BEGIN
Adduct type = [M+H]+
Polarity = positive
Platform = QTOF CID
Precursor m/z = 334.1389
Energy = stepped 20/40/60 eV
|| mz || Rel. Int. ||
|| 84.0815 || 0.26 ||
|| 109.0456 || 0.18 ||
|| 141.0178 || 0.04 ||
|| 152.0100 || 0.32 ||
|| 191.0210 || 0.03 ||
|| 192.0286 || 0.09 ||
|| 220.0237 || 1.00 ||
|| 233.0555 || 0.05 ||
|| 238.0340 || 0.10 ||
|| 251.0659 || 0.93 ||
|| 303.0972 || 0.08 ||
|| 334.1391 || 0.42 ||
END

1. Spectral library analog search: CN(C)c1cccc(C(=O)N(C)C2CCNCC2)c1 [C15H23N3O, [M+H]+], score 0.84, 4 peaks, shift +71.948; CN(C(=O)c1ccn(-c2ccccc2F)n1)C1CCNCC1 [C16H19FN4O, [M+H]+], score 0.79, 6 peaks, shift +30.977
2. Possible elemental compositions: C17H20FN3OS (+1.5 ppm), C15H22F2NO3P (+3.3 ppm), C11H20ClF4N5 (-8.1 ppm); 52 CHNOPSFCl formulas within 10 ppm
3. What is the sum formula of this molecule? C17H20FN3OS
4. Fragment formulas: 251.0659 C12H12FN2OS+, 220.0237 C11H7FNOS+, 84.0815 C5H10N+
5. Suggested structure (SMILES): CNC1CCN(C(=O)c2csc(Cc3ccccc3F)n2)CC1
